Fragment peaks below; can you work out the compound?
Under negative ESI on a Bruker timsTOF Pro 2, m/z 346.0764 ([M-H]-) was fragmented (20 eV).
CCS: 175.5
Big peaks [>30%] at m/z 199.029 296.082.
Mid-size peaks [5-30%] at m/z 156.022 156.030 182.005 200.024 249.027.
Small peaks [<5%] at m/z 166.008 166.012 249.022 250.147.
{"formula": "C14H16ClF2N3O3", "smiles": "CN1CC(NC(=O)NCc2cc(Cl)ccc2OC(F)F)CC1=O"}
